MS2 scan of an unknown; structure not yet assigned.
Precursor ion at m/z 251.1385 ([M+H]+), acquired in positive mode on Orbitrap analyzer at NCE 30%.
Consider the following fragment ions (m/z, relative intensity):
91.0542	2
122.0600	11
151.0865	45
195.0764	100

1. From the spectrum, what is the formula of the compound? C13H18N2O3
2. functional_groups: carbamate; pyridine
3. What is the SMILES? CC(C)(C)OC(=O)N1CCc2[nH]c(=O)ccc2C1
